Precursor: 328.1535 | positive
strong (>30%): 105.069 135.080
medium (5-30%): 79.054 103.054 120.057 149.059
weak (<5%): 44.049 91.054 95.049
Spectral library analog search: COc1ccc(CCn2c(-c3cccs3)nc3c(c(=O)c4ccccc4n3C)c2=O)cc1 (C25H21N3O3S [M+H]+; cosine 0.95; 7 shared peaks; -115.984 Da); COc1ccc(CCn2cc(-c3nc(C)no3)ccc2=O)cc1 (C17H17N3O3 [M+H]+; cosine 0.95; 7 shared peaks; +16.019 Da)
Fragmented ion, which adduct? [M+H]+
So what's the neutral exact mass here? 327.1471
Write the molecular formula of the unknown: C19H21NO4
For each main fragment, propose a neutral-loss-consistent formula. 149.059 C9H9O2+; 135.080 C9H11O+; 105.069 C8H9+; 103.054 C8H7+; 79.054 C6H7+
What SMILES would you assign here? COc1ccc(C(C)NC(=O)Cc2ccc3c(c2)OCCO3)cc1
Instrument: Orbitrap ID-X
Collision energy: 60% (normalized)
